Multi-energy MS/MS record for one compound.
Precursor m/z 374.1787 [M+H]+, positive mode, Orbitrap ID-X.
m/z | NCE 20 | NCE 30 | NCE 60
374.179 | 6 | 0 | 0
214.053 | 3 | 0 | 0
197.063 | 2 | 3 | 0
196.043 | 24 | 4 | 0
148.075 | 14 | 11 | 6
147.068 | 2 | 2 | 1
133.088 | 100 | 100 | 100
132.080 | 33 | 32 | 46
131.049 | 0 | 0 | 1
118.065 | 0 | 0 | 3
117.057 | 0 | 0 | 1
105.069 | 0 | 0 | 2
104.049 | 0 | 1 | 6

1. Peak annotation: 196.043 C9H10NO2S+; 133.088 C9H11N+; 132.080 C9H10N+
2. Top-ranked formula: C21H27NO3S
3. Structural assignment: c1c(C)c(C(C)C)cc(S(=O)(=O)N2CCCc3ccccc32)c1OCC
